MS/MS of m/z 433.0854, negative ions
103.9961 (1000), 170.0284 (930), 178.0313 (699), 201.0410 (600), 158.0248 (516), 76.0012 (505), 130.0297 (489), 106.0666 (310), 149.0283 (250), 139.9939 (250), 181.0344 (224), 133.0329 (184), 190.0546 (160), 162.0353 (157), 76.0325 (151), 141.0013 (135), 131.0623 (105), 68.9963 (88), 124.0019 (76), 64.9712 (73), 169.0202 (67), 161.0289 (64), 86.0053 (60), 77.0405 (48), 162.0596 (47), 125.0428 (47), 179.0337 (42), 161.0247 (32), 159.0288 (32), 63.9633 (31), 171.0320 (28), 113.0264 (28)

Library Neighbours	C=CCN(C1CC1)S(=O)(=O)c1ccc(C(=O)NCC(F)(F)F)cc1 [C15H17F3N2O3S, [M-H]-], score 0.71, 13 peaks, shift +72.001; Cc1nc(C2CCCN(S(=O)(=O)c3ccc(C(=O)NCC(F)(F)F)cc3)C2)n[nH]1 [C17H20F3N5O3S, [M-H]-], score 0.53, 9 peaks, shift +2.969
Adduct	[M-H]-
Formula	C18H18F4N2O4S
Fragments	170.0284 C7H8NO2S-; 139.9939 C6H4O2S-; 130.0297 C8H4NO-; 106.0666 C7H8N-; 76.0012 C2F2N-
Smiles	c1c(CN(C)S(=O)(=O)c2ccc(C(=O)NCC(F)(F)F)cc2)ccc(OC)c1F
Instrument	Bruker timsTOF Pro 2
Collision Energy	60 eV
Ccs	190.5
